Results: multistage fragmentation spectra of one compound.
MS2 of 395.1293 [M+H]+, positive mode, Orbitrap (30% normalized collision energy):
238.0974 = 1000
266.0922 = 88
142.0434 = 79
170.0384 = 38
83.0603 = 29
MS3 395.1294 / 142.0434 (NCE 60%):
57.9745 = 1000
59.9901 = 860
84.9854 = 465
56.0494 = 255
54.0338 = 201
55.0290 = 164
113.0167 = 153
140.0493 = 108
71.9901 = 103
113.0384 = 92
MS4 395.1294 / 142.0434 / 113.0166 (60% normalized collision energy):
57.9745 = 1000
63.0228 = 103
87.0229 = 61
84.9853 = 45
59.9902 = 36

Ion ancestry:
C19H19N6O2S+, minus C14H11N3O2 gives C5H8N3S+, minus CH3N gives C4H5N2S+
FORMULA: C19H18N6O2S
SMILES: CCc1nnc(NC(=O)COc2ccc(C)cc2-n2nc3ccccc3n2)s1
